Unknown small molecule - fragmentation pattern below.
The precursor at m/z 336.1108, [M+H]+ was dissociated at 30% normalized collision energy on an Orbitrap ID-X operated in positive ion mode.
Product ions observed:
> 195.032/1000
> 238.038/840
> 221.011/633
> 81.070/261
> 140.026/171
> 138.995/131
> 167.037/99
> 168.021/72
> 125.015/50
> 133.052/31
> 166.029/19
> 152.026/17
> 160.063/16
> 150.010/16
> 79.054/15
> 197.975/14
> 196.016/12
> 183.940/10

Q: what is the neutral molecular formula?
C16H18ClN3O3
Can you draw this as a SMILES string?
O=C(Nc1cc(-c2cccc(Cl)c2)on1)NC1CCC(O)CC1
